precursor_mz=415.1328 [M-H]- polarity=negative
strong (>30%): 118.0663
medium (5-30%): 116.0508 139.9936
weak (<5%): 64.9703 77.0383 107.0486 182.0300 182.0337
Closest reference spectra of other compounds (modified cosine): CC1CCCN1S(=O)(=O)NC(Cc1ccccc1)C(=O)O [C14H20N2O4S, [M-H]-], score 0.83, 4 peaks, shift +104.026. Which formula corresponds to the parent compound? C21H24N2O5S. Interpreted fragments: 139.9936 C6H4O2S-, 118.0663 C8H8N-, 116.0508 C8H6N-. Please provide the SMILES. CC(C)CNC(=O)COC(=O)c1cccc(S(=O)(=O)N2CCc3ccccc32)c1. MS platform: Bruker timsTOF Pro 2. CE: 60 eV. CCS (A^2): 192.8.
